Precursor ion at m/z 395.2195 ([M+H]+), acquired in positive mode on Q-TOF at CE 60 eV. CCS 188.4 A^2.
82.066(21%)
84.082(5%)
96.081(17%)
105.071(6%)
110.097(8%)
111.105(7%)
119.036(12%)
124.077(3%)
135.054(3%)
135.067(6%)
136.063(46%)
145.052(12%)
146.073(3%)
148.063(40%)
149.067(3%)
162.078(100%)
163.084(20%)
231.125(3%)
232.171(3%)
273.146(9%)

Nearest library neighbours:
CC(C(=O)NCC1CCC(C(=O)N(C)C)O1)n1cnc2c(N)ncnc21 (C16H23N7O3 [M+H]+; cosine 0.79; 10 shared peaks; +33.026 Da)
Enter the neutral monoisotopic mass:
394.2117
Determine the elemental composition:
C21H26N6O2
Which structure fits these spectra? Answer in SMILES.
Cc1ccc(C)c(OC2CCN(C(=O)C(C)n3cnc4c(N)ncnc43)CC2)c1
Any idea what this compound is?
2-(6-amino-9H-purin-9-yl)-1-[4-(2,5-dimethylphenoxy)piperidin-1-yl]propan-1-one
